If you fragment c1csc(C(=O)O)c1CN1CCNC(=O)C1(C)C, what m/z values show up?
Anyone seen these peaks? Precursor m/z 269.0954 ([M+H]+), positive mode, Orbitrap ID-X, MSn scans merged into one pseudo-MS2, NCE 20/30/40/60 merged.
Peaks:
44.979|20, 58.065|8 = C3H8N+, 85.011|45 = C4H5S+, 97.011|6 = C5H5S+, 125.006|11 = C6H5OS+, 141.000|100 = C6H5O2S+, 166.032|18 = C8H8NOS+, 180.048|9 = C9H10NOS+, 184.043|12 = C8H10NO2S+, 198.058|25 = C9H12NO2S+, 241.101|45 = C11H17N2O2S+, 269.096|45 = C12H17N2O3S+
